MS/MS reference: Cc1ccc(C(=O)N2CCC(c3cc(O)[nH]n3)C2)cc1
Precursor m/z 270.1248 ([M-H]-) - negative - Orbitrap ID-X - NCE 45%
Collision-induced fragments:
+++ (above 30% of base peak): m/z 123.056; 41.998
++ (5-30%): m/z 270.124; 160.076; 135.056; 133.065; 109.040; 95.050
+ (below 5%): m/z 186.092; 158.061; 152.082; 150.067; 134.061; 91.055; 66.034
